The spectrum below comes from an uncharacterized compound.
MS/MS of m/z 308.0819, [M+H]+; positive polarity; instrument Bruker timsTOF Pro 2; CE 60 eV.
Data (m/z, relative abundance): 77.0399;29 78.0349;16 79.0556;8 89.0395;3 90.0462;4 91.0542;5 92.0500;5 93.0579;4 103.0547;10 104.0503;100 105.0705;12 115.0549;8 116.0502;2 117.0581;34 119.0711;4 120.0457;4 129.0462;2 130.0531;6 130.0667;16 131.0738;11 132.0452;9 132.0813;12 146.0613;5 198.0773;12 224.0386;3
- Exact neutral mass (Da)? 307.0739
- Propose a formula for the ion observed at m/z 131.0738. C9H9N+
- Are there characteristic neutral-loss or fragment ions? 77.0399 = phenyl
- What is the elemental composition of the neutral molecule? C12H13N5O3S
- Calc. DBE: 9
- Annotated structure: O=C(Nc1nnc[nH]1)c1cccc(N2CCCS2(=O)=O)c1
